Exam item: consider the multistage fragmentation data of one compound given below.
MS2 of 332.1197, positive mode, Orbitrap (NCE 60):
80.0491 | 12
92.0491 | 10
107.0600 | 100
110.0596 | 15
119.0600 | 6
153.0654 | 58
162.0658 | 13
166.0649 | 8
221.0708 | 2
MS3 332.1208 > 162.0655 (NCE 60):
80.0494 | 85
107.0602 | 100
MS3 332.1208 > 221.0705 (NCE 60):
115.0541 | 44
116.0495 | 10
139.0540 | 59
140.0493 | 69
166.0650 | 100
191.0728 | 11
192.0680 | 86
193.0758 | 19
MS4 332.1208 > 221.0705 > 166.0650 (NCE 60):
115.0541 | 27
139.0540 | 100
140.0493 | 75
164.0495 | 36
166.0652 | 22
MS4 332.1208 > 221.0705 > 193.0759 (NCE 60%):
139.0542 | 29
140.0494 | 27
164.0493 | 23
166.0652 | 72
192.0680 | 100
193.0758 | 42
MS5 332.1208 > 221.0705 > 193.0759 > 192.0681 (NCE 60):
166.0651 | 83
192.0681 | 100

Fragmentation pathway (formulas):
C17H16F2N3O2+ -(C9H8F2O)-> C8H8N3O+
Which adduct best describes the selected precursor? [M+H]+
What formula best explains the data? C17H15F2N3O2
Predicted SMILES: CC(NC(=O)c1ccc2cncn2c1)c1cccc(OC(F)F)c1
